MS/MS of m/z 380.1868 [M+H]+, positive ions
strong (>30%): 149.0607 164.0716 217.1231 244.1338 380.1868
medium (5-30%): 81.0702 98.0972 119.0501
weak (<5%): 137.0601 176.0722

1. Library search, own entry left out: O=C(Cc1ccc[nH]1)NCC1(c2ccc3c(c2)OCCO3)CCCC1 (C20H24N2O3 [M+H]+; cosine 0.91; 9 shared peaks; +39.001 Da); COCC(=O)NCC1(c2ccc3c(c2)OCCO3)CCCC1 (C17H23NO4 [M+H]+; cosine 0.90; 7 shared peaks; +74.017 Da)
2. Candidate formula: C23H25NO4
3. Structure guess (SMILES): c1c(C2(CNC(=O)C3Cc4ccccc4O3)CCCC2)ccc2c1OCCO2
4. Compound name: N-{[1-(2,3-dihydro-1,4-benzodioxin-6-yl)cyclopentyl]methyl}-2,3-dihydro-1-benzofuran-2-carboxamide
5. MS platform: Bruker timsTOF Pro 2
6. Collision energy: 20 eV
7. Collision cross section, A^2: 186.3
